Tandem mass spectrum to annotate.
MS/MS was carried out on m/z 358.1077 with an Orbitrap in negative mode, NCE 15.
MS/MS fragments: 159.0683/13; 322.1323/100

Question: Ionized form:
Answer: [M+Cl]-
Question: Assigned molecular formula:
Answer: C17H17N5O2
Question: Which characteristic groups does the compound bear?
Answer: amide; methoxy; benzene ring
Question: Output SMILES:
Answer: COc1ccc(NC(=O)c2ccc3nnc(C4CC4)n3n2)c(C)c1
